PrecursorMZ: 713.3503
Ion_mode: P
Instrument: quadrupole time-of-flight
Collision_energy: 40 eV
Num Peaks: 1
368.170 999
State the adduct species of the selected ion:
[2M+Na]+
Identify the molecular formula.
C17H23N5O3
Identify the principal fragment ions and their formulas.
368.170 C17H23N5NaO3+
